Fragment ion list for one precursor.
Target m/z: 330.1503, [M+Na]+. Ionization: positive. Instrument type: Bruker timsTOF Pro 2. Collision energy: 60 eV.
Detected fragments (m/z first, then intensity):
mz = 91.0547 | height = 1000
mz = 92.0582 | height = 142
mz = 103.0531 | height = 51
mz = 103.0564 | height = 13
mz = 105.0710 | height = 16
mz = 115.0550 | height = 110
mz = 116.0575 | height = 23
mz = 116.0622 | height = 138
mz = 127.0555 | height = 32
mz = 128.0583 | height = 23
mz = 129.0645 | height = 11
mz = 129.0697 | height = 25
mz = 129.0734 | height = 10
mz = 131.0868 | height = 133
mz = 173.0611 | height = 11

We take [M+Na]+, so the intact neutral weighs 330.1503 - 22.9892 = 307.1611 Da.
Formula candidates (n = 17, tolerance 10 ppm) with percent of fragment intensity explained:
C15H19F2N5 +0.7 ppm, 98%
C17H25NO2S +1.6 ppm, 98%
C12H20F3N5O -3.0 ppm, 96%
C17H22FNO3 +8.8 ppm, 97%
Product-ion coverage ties C17H25NO2S with C15H19F2N5; formula assigned as C17H25NO2S (+1.6 ppm, RDBE 6).
Observed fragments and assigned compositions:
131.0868 C10H11+, loss of C7H14NNaO2S
127.0555 C5H12NaS+, loss of C12H13NO2
116.0622 C9H8+, loss of C8H17NNaO2S
103.0531 C8H7+, loss of C9H18NNaO2S
91.0547 C7H7+, loss of C10H18NNaO2S; benzyl/tropylium
Annotation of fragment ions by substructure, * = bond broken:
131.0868 *C(c1ccccc1)C1CC1
91.0547 *C(*)c1ccccc1
Matched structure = 1-cyclohexyl-N-[cyclopropyl(phenyl)methyl]methanesulfonamide, C17H25NO2S, O=S(=O)(CC1CCCCC1)NC(c1ccccc1)C1CC1
